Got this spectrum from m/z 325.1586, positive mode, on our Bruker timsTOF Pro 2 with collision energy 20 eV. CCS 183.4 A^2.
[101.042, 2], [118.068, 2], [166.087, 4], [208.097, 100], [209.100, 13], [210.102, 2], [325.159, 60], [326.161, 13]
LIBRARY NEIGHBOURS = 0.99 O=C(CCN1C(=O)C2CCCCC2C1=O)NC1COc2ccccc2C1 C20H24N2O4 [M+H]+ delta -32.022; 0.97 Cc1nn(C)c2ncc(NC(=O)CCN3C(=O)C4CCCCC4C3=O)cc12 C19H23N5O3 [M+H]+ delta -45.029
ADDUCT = [M+H]+
FORMULA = C16H24N2O3S
PRECURSOR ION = C16H25N2O3S+
FRAGMENTS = 208.097 C11H14NO3+, 166.087 C9H12NO2+
SMILES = O=C1C2CCCCC2C(=O)N1CCC(=O)NC1CCSCC1
